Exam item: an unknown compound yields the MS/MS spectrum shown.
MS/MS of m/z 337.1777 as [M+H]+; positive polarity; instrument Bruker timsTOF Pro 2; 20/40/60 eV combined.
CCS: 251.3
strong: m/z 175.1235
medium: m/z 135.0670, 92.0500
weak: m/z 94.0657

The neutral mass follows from [M+H]+ as 337.1777 - 1.0073 = 336.1704 Da.
Of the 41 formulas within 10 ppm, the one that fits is C18H20N6O (+1.7 ppm, RDBE 12).
Major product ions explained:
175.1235 C11H15N2+, loss of C7H6N4O
135.0670 C6H7N4+, loss of C12H14N2O
92.0500 C6H6N+, loss of C12H15N5O
Annotated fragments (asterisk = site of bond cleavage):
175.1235 *C1CCCCN1Cc1cccnc1
135.0670 *Nc1ccnc2ccnn12
92.0500 *Cc1cccnc1
Identity: N-{pyrazolo[1,5-a]pyrimidin-7-yl}-1-[(pyridin-3-yl)methyl]piperidine-2-carboxamide, C18H20N6O, structure O=C(Nc1ccnc2ccnn12)C1CCCCN1Cc1cccnc1.
